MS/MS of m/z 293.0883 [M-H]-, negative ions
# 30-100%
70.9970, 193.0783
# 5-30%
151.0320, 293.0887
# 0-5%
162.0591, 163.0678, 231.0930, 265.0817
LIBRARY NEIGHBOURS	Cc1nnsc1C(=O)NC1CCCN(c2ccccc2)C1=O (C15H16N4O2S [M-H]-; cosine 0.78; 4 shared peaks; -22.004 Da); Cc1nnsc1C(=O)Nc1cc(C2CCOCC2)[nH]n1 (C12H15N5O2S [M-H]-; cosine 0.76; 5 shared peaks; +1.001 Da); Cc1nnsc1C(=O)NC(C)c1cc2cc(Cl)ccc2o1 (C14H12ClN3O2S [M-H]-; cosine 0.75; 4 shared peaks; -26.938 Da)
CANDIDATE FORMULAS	C12H22O4S2 (-1.3 ppm), C13H15FN4OS (+1.8 ppm), C12H17ClF2N2O2 (+3.1 ppm), C10H19FN4OS2 (-9.7 ppm); 38 CHNOPSFCl formulas within 10 ppm
FORMULA	C13H15FN4OS
RDBE	8
GROUPS	amide; aniline nitrogen; benzene ring; aryl fluoride
SMILES	Cc1nnsc1C(=O)Nc1ccc(F)cc1NC(C)C
INSTRUMENT	Bruker timsTOF Pro 2
COLLISION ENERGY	20 eV
CCS	165.6
